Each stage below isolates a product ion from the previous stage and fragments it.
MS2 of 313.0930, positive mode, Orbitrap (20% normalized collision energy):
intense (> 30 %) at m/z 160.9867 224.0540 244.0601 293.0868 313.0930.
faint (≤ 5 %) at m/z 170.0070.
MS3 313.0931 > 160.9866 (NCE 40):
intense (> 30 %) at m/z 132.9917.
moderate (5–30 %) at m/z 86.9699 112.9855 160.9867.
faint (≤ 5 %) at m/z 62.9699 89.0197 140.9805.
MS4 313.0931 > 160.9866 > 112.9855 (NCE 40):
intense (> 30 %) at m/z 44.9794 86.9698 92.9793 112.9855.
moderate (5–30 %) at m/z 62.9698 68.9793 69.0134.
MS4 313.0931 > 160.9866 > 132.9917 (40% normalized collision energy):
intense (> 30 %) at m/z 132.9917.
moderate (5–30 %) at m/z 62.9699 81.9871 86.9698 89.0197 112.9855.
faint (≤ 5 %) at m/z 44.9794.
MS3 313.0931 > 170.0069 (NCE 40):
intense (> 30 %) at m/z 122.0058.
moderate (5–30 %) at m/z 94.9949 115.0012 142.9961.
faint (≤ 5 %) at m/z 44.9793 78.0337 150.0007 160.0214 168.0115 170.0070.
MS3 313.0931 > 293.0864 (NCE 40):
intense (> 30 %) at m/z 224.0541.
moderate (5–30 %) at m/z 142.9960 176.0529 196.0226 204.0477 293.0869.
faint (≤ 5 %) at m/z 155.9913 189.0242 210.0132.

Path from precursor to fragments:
C13H15F2N4OS+ -(C7H12N4)-> C6H3F2OS+ -(CHFO)-> C5H2FS+
C13H15F2N4OS+ -(C7H12N4)-> C6H3F2OS+ -(CO)-> C5H3F2S+
C13H15F2N4OS+ -(C6H10FN3)-> C7H5FNOS+
C13H15F2N4OS+ -(FH)-> C13H14FN4OS+
Which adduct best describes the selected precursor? [M+H]+
Best-fit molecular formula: C13H14F2N4OS
Report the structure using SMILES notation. O=C(c1ccsc1C(F)F)N1CCCC(n2cncn2)C1
